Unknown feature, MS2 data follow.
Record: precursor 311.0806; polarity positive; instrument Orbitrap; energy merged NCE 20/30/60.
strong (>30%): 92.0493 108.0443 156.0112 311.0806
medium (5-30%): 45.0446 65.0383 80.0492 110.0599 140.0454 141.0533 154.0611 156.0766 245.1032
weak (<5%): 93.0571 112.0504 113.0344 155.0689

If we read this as [M+H]+, the neutral should be 311.0806 - 1.0073 = 310.0733 Da.
Elemental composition C12H14N4O4S (-0.8 ppm, RDBE 8), picked from 34 formulas within 5 ppm.
Explained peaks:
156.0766 C6H10N3O2+, loss of C6H5NO2S
156.0112 C6H6NO2S+, loss of C6H9N3O2
155.0689 C6H9N3O2+, loss of C6H6NO2S
154.0611 C6H8N3O2+, loss of C6H7NO2S
141.0533 C5H7N3O2+, loss of C7H8NO2S
140.0454 C5H6N3O2+, loss of C7H9NO2S
92.0493 C6H6N+, loss of C6H9N3O4S
For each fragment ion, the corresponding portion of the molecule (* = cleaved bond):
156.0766 *Nc1ncnc(OC)c1OC
156.0112 *S(=O)(=O)c1ccc(N)cc1
155.0689 *Nc1ncnc(OC)c1OC
154.0611 *Nc1ncnc(OC)c1OC
Identify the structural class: Benzene and substituted derivatives / Benzenesulfonamides
Conclusion: Sulfadoxine, C12H14N4O4S, COc1ncnc(NS(=O)(=O)c2ccc(N)cc2)c1OC.
